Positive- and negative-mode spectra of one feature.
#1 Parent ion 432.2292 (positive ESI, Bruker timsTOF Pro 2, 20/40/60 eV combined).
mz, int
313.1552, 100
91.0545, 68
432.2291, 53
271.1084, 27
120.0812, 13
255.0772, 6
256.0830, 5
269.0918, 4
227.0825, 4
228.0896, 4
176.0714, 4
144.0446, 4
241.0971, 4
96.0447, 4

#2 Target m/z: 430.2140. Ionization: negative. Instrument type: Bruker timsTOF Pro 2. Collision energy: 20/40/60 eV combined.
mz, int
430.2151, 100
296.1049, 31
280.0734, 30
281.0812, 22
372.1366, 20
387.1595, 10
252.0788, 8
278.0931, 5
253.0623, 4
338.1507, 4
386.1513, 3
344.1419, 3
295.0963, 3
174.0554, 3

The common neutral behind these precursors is 431.2219 from 432.2292 as [M+H]+; 431.2213 from 430.2140 as [M-H]-.
- Best-fit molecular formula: C26H29N3O3
- Fragment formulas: from the [M+H]+ precursor, 313.1552 C18H21N2O3+; 271.1084 C15H15N2O3+; 255.0772 C14H11N2O3+; 120.0812 C8H10N+; 91.0545 C7H7+
- Please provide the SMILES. CCCOc1ccc(C=Cc2nc3c(c(=O)[nH]2)CN(Cc2ccccc2)CC3)cc1OC
